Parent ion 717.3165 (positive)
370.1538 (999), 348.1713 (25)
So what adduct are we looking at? [2M+Na]+
What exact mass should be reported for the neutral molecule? 347.1634
What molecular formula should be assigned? C21H21N3O2
Note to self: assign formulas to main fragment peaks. 370.1538 C21H21N3NaO2+
MS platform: Bruker timsTOF Pro 2
Collision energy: 20/40/60 eV combined
CCS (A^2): 273.0
